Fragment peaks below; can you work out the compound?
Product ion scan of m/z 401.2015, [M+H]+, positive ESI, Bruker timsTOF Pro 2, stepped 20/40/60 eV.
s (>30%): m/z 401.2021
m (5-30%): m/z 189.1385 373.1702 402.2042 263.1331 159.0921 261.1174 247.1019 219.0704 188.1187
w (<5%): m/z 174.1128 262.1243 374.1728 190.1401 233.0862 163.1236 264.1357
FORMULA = C21H28N4O2S
SMILES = CCN(CC)c1ccc(-c2nnc(SCC3CC4(CCC4)C(=O)O3)n2C)cc1
